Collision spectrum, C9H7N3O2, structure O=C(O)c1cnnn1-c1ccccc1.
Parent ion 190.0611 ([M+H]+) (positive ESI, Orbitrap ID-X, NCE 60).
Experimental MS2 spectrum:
mass|abundance
51.0227|0.37
65.0383|0.30
69.0080|0.15
77.0383|0.36
78.0461|0.14
91.0539|0.45
95.0489|1.00
105.0444|0.23
